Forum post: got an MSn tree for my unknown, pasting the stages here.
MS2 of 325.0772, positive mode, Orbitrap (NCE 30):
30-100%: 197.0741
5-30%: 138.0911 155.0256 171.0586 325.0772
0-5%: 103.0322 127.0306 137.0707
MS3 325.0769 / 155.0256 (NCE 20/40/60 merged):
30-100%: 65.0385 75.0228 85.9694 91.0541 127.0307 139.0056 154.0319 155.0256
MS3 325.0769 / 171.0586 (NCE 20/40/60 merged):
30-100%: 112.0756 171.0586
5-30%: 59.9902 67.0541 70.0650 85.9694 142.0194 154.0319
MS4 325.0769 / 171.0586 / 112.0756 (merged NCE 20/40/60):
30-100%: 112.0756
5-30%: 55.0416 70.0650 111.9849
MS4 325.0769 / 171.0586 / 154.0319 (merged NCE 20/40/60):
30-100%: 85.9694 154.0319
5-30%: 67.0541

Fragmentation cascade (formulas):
C15H18ClN2O2S+, minus C7H10N2OS gives C8H8ClO+
C15H18ClN2O2S+, minus C8H7ClO gives C7H11N2OS+, minus CHNS gives C6H10NO+
C15H18ClN2O2S+, minus C8H7ClO gives C7H11N2OS+, minus H3N gives C7H8NOS+
{"adduct": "[M+H]+", "formula": "C15H17ClN2O2S", "smiles": "CCCc1cc(=O)nc(SCCOc2ccc(Cl)cc2)[nH]1"}
